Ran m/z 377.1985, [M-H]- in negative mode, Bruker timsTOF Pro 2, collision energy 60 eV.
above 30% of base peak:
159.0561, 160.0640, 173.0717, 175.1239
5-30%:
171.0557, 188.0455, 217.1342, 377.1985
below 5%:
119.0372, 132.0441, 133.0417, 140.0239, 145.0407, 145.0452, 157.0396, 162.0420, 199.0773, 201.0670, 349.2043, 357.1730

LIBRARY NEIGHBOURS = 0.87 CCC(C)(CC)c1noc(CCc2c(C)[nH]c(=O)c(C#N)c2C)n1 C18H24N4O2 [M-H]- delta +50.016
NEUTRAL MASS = 378.2056
FORMULA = C22H26N4O2
SMILES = Cc1[nH]c(=O)c(C#N)c(C)c1CCc1nc(C23CC4CC(CC(C4)C2)C3)no1
